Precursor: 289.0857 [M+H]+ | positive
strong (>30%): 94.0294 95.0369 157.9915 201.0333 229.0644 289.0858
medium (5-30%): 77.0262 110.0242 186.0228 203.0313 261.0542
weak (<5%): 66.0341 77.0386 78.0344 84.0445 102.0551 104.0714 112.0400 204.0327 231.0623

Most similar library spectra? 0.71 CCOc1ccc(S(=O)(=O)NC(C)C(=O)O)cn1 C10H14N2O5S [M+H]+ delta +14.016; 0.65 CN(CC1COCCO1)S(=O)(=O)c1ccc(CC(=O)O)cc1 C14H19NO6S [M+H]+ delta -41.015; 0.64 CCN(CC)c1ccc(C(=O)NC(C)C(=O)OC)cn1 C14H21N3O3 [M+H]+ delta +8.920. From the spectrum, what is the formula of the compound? C11H16N2O5S. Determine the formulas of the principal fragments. 229.0644 C9H13N2O3S+; 201.0333 C7H9N2O3S+; 157.9915 C5H4NO3S+; 95.0369 C5H5NO+; 94.0294 C5H4NO+. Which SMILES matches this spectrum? CCOc1ccc(S(=O)(=O)N(C)CCC(=O)O)cn1. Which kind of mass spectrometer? Bruker timsTOF Pro 2. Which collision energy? 20/40/60 eV combined. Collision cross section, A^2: 160.8.
